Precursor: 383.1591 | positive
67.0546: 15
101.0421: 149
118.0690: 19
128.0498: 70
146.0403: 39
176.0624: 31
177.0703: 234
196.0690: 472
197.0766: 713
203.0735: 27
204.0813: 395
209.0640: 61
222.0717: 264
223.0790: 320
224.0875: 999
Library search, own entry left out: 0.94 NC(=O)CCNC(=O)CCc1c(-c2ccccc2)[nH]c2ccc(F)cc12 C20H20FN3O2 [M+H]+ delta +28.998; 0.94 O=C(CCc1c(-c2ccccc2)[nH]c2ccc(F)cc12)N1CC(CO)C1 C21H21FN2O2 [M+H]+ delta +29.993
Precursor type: [M+H]+
Exact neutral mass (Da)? 382.1515
Molecular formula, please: C22H23FN2OS
If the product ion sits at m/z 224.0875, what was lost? C7H13NOS
Give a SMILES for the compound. O=C(CCc1c(-c2ccccc2)[nH]c2ccc(F)cc12)NC1CCSCC1
Which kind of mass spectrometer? Bruker timsTOF Pro 2
Which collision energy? 60 eV
Collision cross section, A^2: 192.8
